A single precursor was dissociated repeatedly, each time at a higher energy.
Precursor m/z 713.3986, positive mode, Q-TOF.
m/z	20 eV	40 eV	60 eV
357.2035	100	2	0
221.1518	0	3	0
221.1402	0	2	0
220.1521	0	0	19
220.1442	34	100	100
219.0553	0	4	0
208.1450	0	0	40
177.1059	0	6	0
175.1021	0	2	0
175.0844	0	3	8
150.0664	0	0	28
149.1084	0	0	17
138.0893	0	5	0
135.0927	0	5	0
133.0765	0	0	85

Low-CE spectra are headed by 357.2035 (C18H25N6O2+); high-CE spectra are headed by 220.1442 (C12H18N3O+).
Which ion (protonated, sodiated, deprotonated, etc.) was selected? [2M+H]+. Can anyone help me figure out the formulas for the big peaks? 357.2035 C18H25N6O2+; 220.1442 C12H18N3O+; 208.1450 C11H18N3O+; 150.0664 C7H8N3O+; 149.1084 C9H13N2+; 133.0765 C8H9N2+. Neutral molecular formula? C18H24N6O2. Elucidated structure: CCN1C(=O)CCC(CNC(=O)c2ccc(C)nn2)C1c1cnn(C)c1.
